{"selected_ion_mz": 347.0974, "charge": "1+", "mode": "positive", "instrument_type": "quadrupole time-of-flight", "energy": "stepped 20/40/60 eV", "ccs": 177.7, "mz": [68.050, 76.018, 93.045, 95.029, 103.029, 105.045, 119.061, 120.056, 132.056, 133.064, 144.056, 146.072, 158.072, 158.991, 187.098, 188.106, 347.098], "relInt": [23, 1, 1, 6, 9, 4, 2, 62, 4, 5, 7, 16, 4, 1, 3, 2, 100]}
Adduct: [M+H]+
Formula: C16H15FN4O2S
Groups: nitrile, sulfonamide, benzene ring, pyridine, piperazine, aryl fluoride
Smiles: N#Cc1ccnc(N2CCN(S(=O)(=O)c3ccc(F)cc3)CC2)c1
